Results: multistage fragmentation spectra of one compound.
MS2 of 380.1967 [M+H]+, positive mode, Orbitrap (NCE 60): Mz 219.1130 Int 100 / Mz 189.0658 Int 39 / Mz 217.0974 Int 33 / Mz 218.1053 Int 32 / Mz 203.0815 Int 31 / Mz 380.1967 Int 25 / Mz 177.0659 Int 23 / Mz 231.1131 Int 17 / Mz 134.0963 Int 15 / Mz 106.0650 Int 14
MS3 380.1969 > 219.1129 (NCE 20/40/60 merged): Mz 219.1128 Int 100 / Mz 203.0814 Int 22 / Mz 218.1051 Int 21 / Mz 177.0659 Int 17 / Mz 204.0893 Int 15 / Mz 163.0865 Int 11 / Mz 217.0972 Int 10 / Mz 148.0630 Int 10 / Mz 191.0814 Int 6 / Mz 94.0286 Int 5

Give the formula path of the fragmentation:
C22H26N3O3+ -(C10H11NO)-> C12H15N2O2+
{"formula": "C22H25N3O3", "smiles": "CCc1ccc(NC(=O)Cn2c(C(C)C)nc3cc4c(cc32)OCCO4)cc1"}
